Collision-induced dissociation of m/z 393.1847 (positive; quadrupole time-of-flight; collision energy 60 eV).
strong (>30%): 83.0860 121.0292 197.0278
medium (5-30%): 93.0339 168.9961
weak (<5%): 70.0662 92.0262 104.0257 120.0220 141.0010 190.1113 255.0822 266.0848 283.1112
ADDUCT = [M+H]+
FORMULA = C20H28N2O4S
SMILES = CCS(=O)(=O)c1ccc(C(=O)NC2CCN(C(=O)C3CCCCC3)C2)cc1
